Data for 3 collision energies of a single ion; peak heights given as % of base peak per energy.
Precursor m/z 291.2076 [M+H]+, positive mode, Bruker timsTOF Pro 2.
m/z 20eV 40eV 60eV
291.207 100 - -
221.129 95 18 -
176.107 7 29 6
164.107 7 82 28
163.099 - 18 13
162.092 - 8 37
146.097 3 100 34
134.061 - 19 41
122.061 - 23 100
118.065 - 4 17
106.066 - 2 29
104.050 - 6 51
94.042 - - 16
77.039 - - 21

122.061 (C7H8NO+) becomes the base peak at high energy, while 291.207 (C17H27N2O2+) holds that role at low energy.
Q: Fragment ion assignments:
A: 221.129 C12H17N2O2+, 176.107 C11H14NO+, 164.107 C10H14NO+, 163.099 C10H13NO+, 162.092 C10H12NO+, 146.097 C10H12N+, 134.061 C8H8NO+, 122.061 C7H8NO+
Q: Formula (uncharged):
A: C17H26N2O2
Q: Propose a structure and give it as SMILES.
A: CCC(C)(C)NC(=O)COc1cccc(N2CCCC2)c1
